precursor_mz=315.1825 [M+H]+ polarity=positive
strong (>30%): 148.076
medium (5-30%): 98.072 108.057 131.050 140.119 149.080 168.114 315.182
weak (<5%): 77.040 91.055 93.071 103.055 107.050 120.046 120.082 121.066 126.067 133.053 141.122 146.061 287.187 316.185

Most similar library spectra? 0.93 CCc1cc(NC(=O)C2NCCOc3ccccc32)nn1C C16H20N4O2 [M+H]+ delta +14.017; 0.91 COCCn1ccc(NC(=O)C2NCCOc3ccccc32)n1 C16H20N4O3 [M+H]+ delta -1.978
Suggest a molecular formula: C17H22N4O2
Assigned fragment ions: 168.114 C8H14N3O+, 148.076 C9H10NO+, 140.119 C7H14N3+, 108.057 C5H6N3+, 98.072 C4H8N3+
Any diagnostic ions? 91.055 = benzyl/tropylium
Give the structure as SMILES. Cc1cc(NC(=O)C2NCCOc3ccccc32)nn1C(C)C
MS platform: Bruker timsTOF Pro 2
Collision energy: stepped 20/40/60 eV
Collision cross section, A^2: 177.0
